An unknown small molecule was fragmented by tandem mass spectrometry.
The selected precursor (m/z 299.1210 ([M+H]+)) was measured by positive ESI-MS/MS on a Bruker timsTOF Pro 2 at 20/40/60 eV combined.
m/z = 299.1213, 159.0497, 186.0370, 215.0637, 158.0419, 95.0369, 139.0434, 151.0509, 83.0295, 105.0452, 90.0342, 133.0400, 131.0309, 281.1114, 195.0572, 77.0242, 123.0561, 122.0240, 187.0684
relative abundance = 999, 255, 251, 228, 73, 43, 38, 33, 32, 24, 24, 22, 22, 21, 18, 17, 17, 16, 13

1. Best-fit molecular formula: C14H16F2N2O3
2. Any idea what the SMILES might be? O=C(c1ccnc(OCC(F)F)c1)N1CC(O)(C2CC2)C1
3. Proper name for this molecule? 3-cyclopropyl-1-[2-(2,2-difluoroethoxy)pyridine-4-carbonyl]azetidin-3-ol
